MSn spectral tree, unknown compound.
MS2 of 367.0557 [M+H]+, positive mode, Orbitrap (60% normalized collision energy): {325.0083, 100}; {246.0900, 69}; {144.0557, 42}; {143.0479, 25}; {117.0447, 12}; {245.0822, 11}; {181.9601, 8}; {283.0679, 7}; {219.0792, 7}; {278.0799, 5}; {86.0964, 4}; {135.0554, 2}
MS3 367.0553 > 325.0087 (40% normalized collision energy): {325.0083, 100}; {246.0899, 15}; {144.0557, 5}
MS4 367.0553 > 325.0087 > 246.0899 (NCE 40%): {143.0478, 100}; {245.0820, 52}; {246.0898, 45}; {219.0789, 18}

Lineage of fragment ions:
C18H16BrN4+ -(C3H6)-> C15H10BrN4+ -(Br)-> C15H10N4+
Elemental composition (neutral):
C18H15BrN4
Connectivity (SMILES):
CCCn1c(-c2ccc(Br)cc2)nc2nc3ccccc3nc21
Which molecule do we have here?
2-(4-bromophenyl)-1-propyl-1H-imidazo[4,5-b]quinoxaline
